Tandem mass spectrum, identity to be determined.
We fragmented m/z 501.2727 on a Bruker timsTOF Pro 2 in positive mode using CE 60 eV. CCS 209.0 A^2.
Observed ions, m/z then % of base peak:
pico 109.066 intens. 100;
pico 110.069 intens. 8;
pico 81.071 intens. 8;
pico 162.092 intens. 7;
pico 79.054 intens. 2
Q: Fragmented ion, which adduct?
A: [2M+H]+
Q: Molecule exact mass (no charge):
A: 250.1317
Q: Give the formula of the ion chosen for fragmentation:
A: C26H37N4O6+
Q: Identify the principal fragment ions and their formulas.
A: 162.092 C10H12NO+, 109.066 C7H9O+, 81.071 C6H9+
Q: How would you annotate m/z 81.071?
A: C6H9+
Q: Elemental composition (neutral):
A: C13H18N2O3
Q: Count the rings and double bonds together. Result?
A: 6
Q: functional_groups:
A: amide, imide
Q: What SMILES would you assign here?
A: CCN(C(=O)C1=C(C)CCC1)C1CC(=O)NC1=O
